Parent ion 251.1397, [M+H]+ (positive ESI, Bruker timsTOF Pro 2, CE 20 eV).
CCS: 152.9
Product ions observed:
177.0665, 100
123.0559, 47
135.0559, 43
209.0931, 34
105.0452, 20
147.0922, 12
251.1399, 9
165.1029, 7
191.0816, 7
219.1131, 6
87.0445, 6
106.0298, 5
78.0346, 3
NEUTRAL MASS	250.1317
FORMULA	C13H18N2O3
FRAGMENTS	209.0931 C10H13N2O3+; 177.0665 C9H9N2O2+; 135.0559 C7H7N2O+; 123.0559 C6H7N2O+; 105.0452 C6H5N2+
NEUTRAL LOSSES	C3H6 (propene) to 209.0931
SMILES	COC(=O)CCN(C(=O)c1ccccn1)C(C)C
